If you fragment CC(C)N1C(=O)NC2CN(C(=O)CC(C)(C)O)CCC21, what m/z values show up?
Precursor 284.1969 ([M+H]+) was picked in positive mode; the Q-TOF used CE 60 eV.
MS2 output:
+++, above 30% of base peak: 82.065 [C5H8N+], 125.072 [C6H9N2O+]. ++, 5-30%: 69.035 [C4H5O+], 80.051 [C5H6N+], 96.046 [C5H6NO+], 97.041 [C4H5N2O+], 97.076 [C5H9N2+], 142.098 [C6H12N3O+], 168.078 [C7H10N3O2+]. +, below 5%: 70.066 [C4H8N+], 84.044 [C4H6NO+], 111.054 [C5H7N2O+].
